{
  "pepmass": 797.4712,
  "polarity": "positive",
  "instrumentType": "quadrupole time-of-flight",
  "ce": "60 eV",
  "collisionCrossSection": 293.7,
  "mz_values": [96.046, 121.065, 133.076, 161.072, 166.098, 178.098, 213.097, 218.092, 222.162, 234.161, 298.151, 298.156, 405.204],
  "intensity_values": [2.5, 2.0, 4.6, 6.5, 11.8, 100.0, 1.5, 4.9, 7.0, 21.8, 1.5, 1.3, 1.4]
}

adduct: [2M+H]+
formula: C22H30N4O3
fragments: 234.161 C13H20N3O+; 222.162 C12H20N3O+; 218.092 C11H12N3O2+; 178.098 C9H12N3O+; 166.098 C8H12N3O+; 161.072 C9H9N2O+; 133.076 C8H9N2+
smiles: Cc1ccccc1OCC(=O)NCC1CC(=O)N(C(C)(C)C)C1c1cnn(C)c1
